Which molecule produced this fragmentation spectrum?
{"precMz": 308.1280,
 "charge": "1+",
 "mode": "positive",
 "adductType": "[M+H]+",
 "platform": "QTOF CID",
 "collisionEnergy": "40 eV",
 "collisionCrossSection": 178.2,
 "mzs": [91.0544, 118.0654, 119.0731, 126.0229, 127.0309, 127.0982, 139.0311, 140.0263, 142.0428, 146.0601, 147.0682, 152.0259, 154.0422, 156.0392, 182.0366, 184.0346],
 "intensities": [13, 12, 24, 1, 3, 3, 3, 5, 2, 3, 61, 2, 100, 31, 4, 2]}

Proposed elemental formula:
C14H18ClN5O
Identify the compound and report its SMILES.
c1cc(C)cc(Cl)c1NC(=O)Cn1nnnc1C(C)(C)C
